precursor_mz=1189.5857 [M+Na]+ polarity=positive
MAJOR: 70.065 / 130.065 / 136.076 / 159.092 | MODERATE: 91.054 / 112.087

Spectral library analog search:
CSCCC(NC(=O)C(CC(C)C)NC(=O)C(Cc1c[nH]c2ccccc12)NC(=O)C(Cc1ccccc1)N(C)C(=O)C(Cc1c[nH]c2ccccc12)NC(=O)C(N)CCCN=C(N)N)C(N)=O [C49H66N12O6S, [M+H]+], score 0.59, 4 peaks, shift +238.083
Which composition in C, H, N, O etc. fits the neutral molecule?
C56H78N16O12
Peak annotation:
159.092 C10H11N2+, 136.076 C8H10NO+, 130.065 C9H8N+, 91.054 C7H7+, 70.065 C4H8N+
Which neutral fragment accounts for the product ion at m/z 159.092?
C46H67N14NaO12
Functional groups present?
amide; lactam; phenol; alcohol; guanidine; benzene ring; indole
Structure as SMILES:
CCNC(=O)C1CCCN1C(=O)C(CCCN=C(N)N)NC(=O)C(CC(C)C)NC(=O)C(C)NC(=O)C(Cc1ccc(O)cc1)NC(=O)C(CO)NC(=O)C(Cc1c[nH]c2ccccc12)NC(=O)C(Cc1cnc[nH]1)NC(=O)C1CCC(=O)N1
Molecule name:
Alarelin
Instrument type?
Orbitrap ID-X
Which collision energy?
60% (normalized)
